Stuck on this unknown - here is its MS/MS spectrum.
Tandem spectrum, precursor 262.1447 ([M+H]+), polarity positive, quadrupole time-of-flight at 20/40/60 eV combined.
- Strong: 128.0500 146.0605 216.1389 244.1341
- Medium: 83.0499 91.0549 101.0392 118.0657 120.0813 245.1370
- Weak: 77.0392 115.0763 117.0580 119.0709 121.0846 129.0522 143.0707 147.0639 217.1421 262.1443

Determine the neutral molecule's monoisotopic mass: 261.1365
Can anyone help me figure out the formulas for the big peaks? 244.1341 C15H18NO2+, 216.1389 C14H18NO+, 146.0605 C9H8NO+, 128.0500 C9H6N+, 120.0813 C8H10N+
What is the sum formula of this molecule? C15H19NO3
Deduced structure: C1Cc2ccccc2N1C(=O)CC(C)(C)CC(=O)O
